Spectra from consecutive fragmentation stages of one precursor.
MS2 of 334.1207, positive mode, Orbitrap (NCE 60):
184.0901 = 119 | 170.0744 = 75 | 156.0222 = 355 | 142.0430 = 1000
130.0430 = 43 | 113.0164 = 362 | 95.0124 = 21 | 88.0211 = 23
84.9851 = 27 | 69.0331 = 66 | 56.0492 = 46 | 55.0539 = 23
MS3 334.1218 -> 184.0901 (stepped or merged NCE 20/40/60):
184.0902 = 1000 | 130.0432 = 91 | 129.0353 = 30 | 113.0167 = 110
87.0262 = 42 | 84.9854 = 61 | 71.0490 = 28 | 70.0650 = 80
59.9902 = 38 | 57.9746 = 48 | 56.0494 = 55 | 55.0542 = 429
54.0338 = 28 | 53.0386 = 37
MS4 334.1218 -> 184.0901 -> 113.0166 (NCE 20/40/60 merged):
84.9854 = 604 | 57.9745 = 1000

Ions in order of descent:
C16H20N3O3S+ -(C8H6O3)-> C8H14N3S+ -(C4H9N)-> C4H5N2S+
ADDUCT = [M+H]+
FORMULA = C16H19N3O3S
SMILES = CCc1nnc(NC(=O)C2(C)COC(c3ccccc3)OC2)s1
